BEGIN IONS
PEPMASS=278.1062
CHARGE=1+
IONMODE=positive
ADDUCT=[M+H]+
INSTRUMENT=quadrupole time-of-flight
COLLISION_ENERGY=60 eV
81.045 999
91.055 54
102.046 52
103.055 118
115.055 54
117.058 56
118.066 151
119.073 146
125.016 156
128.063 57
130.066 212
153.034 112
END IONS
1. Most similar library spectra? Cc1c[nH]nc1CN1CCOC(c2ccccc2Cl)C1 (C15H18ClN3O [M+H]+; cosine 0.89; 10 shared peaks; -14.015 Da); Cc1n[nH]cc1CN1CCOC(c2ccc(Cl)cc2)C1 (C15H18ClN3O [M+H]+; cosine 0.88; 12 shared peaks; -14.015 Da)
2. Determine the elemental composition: C14H16ClN3O
3. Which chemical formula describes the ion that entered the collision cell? C14H17ClN3O+
4. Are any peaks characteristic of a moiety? 125.016 = chlorobenzyl; 91.055 = benzyl/tropylium
5. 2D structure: Clc1ccc(C2CN(Cc3c[nH]cn3)CCO2)cc1
